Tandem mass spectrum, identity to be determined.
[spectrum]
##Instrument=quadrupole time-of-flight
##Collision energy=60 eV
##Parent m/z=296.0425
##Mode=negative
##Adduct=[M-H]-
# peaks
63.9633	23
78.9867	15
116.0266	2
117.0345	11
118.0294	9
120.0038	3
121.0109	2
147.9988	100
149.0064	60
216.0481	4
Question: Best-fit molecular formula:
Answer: C13H15NO3S2
Question: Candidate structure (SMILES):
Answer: CC(C)(c1nc(-c2ccc(O)cc2)cs1)S(C)(=O)=O
